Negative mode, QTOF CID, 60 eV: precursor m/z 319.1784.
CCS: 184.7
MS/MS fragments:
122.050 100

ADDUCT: [M-H]-
FORMULA: C16H24N4O3
GROUPS: amide, methoxy, urea, pyridine, piperidine
NAME: 1-[(1-acetylpiperidin-4-yl)methyl]-3-(2-methoxy-5-methylpyridin-3-yl)urea
SMILES: COc1ncc(C)cc1NC(=O)NCC1CCN(C(C)=O)CC1
